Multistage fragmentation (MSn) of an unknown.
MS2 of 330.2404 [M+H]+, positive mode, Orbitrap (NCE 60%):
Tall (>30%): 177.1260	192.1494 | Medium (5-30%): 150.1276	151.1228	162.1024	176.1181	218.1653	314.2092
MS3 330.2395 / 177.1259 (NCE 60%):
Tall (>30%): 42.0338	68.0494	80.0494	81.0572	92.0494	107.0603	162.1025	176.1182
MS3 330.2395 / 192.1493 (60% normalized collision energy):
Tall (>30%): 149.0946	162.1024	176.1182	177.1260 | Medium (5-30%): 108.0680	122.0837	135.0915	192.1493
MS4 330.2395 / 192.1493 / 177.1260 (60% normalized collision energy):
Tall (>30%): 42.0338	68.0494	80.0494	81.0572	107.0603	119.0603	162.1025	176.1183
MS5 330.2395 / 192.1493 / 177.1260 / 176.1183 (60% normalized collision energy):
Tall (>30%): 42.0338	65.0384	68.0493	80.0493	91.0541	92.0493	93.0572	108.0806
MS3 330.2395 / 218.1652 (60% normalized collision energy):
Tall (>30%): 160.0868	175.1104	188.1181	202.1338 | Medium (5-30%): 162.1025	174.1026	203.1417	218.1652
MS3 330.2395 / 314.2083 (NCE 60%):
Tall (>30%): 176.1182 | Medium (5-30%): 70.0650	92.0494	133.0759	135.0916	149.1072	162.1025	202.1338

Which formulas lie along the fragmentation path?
C17H28N7+, minus C7H13N4 gives C10H15N3+
C17H28N7+, minus C6H10N4 gives C11H18N3+, minus CH3 gives C10H15N3+, minus H gives C10H14N3+
C17H28N7+, minus C4H8N4 gives C13H20N3+
C17H28N7+, minus CH4 gives C16H24N7+
formula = C17H27N7
smiles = Cc1nc(N2CCN(CCn3nccn3)CC2)cc(C(C)(C)C)n1
